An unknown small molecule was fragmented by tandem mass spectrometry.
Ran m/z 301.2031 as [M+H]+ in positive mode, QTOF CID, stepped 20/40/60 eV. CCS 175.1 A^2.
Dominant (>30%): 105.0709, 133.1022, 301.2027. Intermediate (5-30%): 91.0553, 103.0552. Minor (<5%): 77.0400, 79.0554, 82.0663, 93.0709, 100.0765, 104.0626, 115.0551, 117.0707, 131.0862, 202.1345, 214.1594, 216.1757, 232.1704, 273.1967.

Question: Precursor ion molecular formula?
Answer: C17H25N4O+
Question: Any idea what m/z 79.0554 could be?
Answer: C6H7+
Question: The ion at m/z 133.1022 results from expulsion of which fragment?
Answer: C7H12N4O
Question: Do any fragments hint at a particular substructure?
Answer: 91.0553 = benzyl/tropylium; 77.0400 = phenyl
Question: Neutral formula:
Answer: C17H24N4O
Question: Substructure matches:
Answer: alcohol, tertiary amine, benzene ring, pyrrolidine
Question: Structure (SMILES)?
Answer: CCCc1cccc(CN2CCC(O)(Cn3ccnn3)C2)c1
Question: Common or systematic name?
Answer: 1-[(3-propylphenyl)methyl]-3-[(1H-1,2,3-triazol-1-yl)methyl]pyrrolidin-3-ol
